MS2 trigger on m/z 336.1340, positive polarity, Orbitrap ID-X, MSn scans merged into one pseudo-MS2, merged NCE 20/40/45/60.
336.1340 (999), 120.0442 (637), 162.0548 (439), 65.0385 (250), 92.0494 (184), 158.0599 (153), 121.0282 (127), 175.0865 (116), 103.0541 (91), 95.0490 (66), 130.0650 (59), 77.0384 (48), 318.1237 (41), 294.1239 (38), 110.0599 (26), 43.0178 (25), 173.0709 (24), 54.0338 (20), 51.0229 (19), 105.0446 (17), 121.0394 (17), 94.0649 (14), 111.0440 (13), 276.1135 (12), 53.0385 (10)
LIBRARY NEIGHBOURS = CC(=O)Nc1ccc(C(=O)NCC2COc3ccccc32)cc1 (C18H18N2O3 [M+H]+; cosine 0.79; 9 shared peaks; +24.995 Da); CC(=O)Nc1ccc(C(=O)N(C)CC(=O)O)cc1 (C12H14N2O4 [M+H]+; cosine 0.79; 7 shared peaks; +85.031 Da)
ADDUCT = [M+H]+
NEUTRAL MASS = 335.1270
CANDIDATE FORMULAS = C11H18F5N3O3 (-0.3 ppm), C19H17N3O3 (-0.8 ppm), C14H18ClN7O (+1.8 ppm), C13H22ClF4NO2 (-2.4 ppm), C14H17F4N3O2 (+3.1 ppm); 26 CHNOPSFCl formulas within 5 ppm
FORMULA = C19H17N3O3
FRAGMENTS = 175.0865 C10H11N2O+; 162.0548 C9H8NO2+; 158.0599 C10H8NO+; 120.0442 C7H6NO+; 92.0494 C6H6N+
GROUPS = amide; benzene ring; pyridine; furan
SMILES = CC(=O)Nc1ccc(C(=O)NCc2cncc(-c3ccco3)c2)cc1
